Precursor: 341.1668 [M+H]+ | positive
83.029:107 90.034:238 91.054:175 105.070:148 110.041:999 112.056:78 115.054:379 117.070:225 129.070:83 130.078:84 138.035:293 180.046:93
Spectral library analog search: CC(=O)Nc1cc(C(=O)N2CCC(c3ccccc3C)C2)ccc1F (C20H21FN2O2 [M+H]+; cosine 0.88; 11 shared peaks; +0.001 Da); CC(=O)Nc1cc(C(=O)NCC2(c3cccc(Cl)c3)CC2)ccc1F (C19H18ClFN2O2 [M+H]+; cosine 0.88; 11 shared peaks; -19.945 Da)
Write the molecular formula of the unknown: C20H21FN2O2
Functional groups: amide, benzene ring, aryl fluoride
Top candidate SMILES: CC(=O)Nc1cc(C(=O)NCC2(c3ccccc3C)CC2)ccc1F
Instrument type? Bruker timsTOF Pro 2
Collision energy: 60 eV
CCS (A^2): 182.9
